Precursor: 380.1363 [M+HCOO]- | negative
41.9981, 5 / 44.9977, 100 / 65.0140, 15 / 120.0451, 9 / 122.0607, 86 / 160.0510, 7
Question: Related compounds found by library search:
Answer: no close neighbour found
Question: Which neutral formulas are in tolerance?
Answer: C18H17N5O2 (-0.4 ppm), C12H22ClF4N3O (-2.0 ppm), C13H18ClN9 (+2.2 ppm), C14H26Cl2F3N (-4.0 ppm); 24 CHNOPSFCl formulas within 5 ppm
Question: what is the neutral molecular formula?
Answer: C18H17N5O2
Question: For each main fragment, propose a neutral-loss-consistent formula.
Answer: 122.0607 C7H8NO-; 120.0451 C7H6NO-; 41.9981 CNO-
Question: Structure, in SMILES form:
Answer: Cc1ccc(O)cc1Nc1ccnc(Nc2cccc(C(N)=O)c2)n1
Question: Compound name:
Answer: Lck inhibitor 2
Question: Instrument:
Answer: Orbitrap ID-X
Question: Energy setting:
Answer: NCE 60%
